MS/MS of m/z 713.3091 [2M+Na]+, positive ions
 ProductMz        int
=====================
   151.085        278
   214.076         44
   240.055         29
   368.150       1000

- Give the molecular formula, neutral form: C17H20FN5O2
- Assign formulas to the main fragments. 368.150 C17H20FN5NaO2+
- MS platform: Bruker timsTOF Pro 2
- Energy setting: 40 eV
- CCS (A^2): 275.1
